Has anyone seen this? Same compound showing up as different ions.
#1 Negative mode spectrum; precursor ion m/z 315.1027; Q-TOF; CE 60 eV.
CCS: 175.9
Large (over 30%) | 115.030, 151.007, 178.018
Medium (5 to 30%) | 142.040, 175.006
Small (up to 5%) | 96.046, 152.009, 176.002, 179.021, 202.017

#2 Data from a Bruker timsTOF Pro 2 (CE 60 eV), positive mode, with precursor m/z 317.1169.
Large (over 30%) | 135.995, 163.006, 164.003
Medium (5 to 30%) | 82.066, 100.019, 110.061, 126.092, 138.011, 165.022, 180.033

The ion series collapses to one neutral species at 316.1100 from 315.1027 as [M-H]-; 316.1096 from 317.1169 as [M+H]+.
Formula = C16H17ClN4O
Fragments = from the [M+H]+ precursor, 180.033 C8H7ClN3+; 165.022 C8H6ClN2+; 163.006 C8H4ClN2+; 126.092 C7H12NO+; 110.061 C6H8NO+
Name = 6-chloro-N-[(3,5-diethyl-1,2-oxazol-4-yl)methyl]quinoxalin-2-amine
Smiles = CCc1noc(CC)c1CNc1cnc2cc(Cl)ccc2n1
